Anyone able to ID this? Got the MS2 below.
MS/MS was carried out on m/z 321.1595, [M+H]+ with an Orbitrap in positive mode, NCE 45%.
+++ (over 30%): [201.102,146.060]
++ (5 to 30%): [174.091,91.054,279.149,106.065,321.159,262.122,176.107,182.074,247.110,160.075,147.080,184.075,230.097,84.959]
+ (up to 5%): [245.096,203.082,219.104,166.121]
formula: C20H20N2O2
smiles: COc1ccc2c(c1)C1=NN(C(C)=O)C(c3ccccc3)C1CC2
